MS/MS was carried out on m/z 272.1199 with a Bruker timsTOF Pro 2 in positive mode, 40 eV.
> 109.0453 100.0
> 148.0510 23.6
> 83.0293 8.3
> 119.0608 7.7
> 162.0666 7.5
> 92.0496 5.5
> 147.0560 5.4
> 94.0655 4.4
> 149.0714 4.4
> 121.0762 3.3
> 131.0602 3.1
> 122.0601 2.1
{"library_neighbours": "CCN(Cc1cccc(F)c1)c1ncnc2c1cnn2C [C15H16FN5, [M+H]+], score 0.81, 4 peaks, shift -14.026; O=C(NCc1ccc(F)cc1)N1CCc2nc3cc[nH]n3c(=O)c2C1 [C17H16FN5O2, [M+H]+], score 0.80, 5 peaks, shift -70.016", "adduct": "[M+H]+", "neutral_mass": "271.1121", "formula": "C15H14FN3O", "diagnostic_ions": "109.0453 = fluorobenzyl", "smiles": "O=C(NCc1ccc(F)cc1)c1cncnc1C1CC1", "name": "4-cyclopropyl-N-[(4-fluorophenyl)methyl]pyrimidine-5-carboxamide"}
